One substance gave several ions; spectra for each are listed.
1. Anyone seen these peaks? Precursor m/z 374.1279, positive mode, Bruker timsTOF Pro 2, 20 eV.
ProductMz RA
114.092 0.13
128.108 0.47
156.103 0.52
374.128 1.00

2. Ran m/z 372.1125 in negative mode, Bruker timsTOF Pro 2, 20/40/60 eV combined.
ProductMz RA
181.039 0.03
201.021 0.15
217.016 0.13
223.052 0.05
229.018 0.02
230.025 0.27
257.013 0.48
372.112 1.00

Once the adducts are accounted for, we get 373.1206 from 374.1279 as [M+H]+, 373.1198 from 372.1125 as [M-H]-.
- Formula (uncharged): C19H20ClN3O3
- Fragment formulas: from the [M-H]- precursor, 257.013 C13H6ClN2O2-, 217.016 C11H6ClN2O-, 201.021 C11H6ClN2-
- Assigned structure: N#Cc1cn(CC(=O)N2CC(C)OC(C)C2)c2c(Cl)cc(C)cc2c1=O
